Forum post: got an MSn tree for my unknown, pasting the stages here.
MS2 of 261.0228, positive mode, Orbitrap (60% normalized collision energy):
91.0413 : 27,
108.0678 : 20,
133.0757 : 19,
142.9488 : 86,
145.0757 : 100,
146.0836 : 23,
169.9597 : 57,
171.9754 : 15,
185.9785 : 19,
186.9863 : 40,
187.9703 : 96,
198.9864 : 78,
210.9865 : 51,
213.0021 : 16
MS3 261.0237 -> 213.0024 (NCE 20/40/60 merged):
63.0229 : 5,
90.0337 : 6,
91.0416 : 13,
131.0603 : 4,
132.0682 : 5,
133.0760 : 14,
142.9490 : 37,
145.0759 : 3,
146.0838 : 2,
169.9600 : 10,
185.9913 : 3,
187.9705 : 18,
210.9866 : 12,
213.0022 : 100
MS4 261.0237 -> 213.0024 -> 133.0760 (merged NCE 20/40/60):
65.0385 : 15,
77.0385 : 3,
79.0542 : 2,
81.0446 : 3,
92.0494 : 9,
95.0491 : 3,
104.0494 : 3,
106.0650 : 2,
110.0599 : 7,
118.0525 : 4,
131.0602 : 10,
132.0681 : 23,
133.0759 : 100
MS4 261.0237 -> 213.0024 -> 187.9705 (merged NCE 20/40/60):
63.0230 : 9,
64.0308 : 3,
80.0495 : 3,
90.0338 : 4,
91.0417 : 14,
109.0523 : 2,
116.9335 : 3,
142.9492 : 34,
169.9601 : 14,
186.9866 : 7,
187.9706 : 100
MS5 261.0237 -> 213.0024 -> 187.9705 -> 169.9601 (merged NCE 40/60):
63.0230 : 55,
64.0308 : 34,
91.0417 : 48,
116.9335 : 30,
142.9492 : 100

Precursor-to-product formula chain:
C9H14BrN2O2+ -(CH4O2)-> C8H10BrN2+ -(BrH)-> C8H9N2+
1. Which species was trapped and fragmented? [M+H]+
2. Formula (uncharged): C9H13BrN2O2
3. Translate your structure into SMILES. Cc1nc(NC(CO)CO)ccc1Br
